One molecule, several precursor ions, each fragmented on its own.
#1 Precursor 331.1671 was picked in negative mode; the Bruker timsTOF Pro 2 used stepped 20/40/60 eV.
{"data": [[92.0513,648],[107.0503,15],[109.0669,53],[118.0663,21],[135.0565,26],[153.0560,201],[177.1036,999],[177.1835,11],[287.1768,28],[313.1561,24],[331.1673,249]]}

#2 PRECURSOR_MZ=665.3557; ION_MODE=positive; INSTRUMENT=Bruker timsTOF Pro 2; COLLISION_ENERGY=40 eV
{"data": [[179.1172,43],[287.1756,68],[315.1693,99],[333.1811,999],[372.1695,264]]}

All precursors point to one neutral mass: 332.1744 from 331.1671 as [M-H]-; 332.1742 from 665.3557 as [2M+H]+.
Q: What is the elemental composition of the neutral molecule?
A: C18H24N2O4
Q: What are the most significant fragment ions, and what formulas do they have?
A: from the [2M+H]+ precursor, 333.1811 C18H25N2O4+; 315.1693 C18H23N2O3+; 287.1756 C17H23N2O2+; 179.1172 C10H15N2O+
Q: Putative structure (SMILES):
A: c1(NC(=O)CC2(C(=O)O)CCCC2)ccc(C(=O)NC(C)C)cc1
Q: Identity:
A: 1-[({4-[(propan-2-yl)carbamoyl]phenyl}carbamoyl)methyl]cyclopentane-1-carboxylic acid
